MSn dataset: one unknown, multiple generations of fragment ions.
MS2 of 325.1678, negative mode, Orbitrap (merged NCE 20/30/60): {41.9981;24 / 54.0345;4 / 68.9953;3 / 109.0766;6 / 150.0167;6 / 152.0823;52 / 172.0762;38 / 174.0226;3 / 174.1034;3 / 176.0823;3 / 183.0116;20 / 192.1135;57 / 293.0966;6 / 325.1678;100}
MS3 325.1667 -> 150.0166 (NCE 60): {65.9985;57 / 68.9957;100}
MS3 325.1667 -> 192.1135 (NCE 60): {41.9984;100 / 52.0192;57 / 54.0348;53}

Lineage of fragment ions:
C18H21N4O2- -(C8H7NO)-> C10H14N3O-
{"adduct": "[M-H]-", "formula": "C18H22N4O2", "smiles": "CCc1nn(C)cc1C(=O)NC1CCC(=O)NC1c1ccccc1"}
